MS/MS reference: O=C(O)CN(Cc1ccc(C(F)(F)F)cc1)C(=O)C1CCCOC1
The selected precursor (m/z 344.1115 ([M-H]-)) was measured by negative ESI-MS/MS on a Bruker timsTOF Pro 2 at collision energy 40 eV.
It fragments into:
above 30% of base peak: 159.043 [C8H6F3-]. 5-30%: 145.027 [C7H4F3-], 194.041, 214.049 [C10H7F3NO-], 232.059 [C10H9F3NO2-]. below 5%: 97.066 [C6H9O-], 183.042, 260.112.
Collision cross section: 181.9
